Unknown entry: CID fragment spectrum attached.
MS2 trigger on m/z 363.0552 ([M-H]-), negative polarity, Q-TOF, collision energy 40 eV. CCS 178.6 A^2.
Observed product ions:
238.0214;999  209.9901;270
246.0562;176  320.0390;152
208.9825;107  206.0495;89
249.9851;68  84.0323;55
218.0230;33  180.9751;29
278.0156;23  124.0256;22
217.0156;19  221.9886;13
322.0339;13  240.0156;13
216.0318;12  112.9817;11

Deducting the [M-H]- adduct from the precursor gives 363.0552 + 1.0073 = 364.0625 Da.
Mass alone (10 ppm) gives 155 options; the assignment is C13H13ClN8OS, error +0.9 ppm, RDBE 11.
Consistent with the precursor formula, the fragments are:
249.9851 C10H5ClN3OS-, loss of C3H7N5
238.0214 C10H9ClN3S-, loss of C3H3N5O
209.9901 C8H5ClN3S-, loss of C5H7N5O
206.0495 C10H9ClN3-, loss of C3H3N5OS
84.0323 CH2N5-, loss of C12H10ClN3OS
Candidate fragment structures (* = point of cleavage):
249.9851 *C(=O)CSc1nnc(-c2cccc(Cl)c2)n1*
238.0214 *Sc1nnc(-c2cccc(Cl)c2)n1CC
209.9901 *Sc1nnc(-c2cccc(Cl)c2)n1*
206.0495 *c1nnc(-c2cccc(Cl)c2)n1CC
Spectrum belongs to 2-{[5-(3-chlorophenyl)-4-ethyl-4H-1,2,4-triazol-3-yl]sulfanyl}-N-(1H-1,2,3,4-tetrazol-5-yl)acetamide (C13H13ClN8OS); structure given as c1(SCC(=O)Nc2nnn[nH]2)nnc(-c2cccc(Cl)c2)n1CC.
